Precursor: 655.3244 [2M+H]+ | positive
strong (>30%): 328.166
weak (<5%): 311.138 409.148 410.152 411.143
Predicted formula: C18H21N3O3. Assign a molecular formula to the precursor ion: C36H43N6O6+. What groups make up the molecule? amide, benzene ring, pyridine. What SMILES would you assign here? CCC(CC)C(=O)Nc1ccc(Oc2cccc(C(N)=O)c2)nc1. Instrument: Bruker timsTOF Pro 2. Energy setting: 20 eV. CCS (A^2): 246.6.
